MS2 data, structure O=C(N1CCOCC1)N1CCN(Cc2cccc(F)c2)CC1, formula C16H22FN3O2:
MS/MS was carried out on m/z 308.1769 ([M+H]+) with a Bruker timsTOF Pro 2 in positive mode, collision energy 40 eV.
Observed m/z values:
[221.1083] 13 = C12H14FN2O+, [157.0974] 3 = C7H13N2O2+, [114.0550] 47 = C5H8NO2+, [109.0450] 100 = C7H6F+, [70.0290] 35 = C3H4NO+
Collision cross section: 171.0
